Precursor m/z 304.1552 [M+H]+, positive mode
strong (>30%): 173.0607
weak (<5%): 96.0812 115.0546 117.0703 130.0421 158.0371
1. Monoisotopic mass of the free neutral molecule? 303.1471
2. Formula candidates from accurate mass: C12H24F3NO2S (-0.2 ppm), C9H23ClFN5O3 (+1.9 ppm), C17H21NO4 (+2.9 ppm), C15H18FN5O (-5.3 ppm), C8H20F3N7S (+8.7 ppm); 23 CHNOPSFCl formulas within 10 ppm
3. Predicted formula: C17H21NO4
4. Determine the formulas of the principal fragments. 173.0607 C11H9O2+
5. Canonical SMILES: c12ccc(CC)cc1c(C(=O)N1CCCC(O)(CO)C1)co2
6. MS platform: Bruker timsTOF Pro 2
7. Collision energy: 40 eV
8. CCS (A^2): 172.5
